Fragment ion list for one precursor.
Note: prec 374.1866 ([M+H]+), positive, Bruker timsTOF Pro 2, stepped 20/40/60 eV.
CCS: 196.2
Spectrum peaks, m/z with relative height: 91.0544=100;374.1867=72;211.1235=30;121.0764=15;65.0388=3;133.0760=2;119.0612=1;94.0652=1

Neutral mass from [M+H]+: 374.1866 - 1.0073 = 373.1793 Da.
formula_candidates=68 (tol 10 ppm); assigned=C23H23N3O2; error=+0.8 ppm; rdbe=14
How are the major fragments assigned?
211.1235 C14H15N2+, loss of C9H9NO2
121.0764 C7H9N2+, loss of C16H15NO2
91.0544 C7H7+, loss of C16H17N3O2; benzyl/tropylium
These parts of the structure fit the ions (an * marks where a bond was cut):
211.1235 *C1CCCc2c1cnn2Cc1ccccc1
121.0764 *C1CCCc2c1cnn2*
91.0544 *Cc1ccccc1
Verdict: N-(1-benzyl-4,5,6,7-tetrahydro-1H-indazol-4-yl)-2,3-dihydro-1-benzofuran-2-carboxamide, formula C23H23N3O2, SMILES O=C(NC1CCCc2c1cnn2Cc1ccccc1)C1Cc2ccccc2O1.
